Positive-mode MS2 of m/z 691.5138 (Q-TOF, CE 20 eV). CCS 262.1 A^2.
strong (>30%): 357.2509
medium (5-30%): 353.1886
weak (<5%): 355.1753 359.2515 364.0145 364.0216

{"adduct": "[2M+Na]+", "neutral_mass": "334.2620", "formula": "C20H34N2O2"}
